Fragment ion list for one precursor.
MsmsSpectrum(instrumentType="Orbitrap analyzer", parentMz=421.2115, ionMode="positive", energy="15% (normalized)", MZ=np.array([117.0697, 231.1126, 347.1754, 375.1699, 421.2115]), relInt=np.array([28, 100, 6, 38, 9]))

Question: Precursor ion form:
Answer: [M+H-H2O]+
Question: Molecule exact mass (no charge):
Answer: 438.2155
Question: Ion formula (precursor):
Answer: C25H29N2O4+
Question: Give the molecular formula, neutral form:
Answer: C25H30N2O5
Question: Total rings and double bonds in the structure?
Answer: 12
Question: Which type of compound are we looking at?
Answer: Organic acids and derivatives > Carboxylic acids and derivatives > Amino acids, peptides, and analogues
Question: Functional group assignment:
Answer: carboxylic acid, ester, amide, secondary amine, benzene ring
Question: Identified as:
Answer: quinapril
Question: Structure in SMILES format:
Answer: CCOC(=O)C(CCc1ccccc1)NC(C)C(=O)N1Cc2ccccc2CC1C(=O)O
